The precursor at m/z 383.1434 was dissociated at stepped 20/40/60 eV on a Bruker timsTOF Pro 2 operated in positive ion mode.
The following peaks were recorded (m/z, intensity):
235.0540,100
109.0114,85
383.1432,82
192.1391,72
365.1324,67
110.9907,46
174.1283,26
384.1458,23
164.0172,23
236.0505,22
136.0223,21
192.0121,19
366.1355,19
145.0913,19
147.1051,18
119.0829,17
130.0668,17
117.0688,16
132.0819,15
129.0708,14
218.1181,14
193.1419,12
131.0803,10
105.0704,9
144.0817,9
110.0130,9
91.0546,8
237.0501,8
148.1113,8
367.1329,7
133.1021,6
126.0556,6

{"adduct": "[M+H]+", "formula": "C21H22N2O3S", "smiles": "CCc1ccc(C2CN(C(=O)Cc3coc(-c4cccs4)n3)CCO2)cc1"}
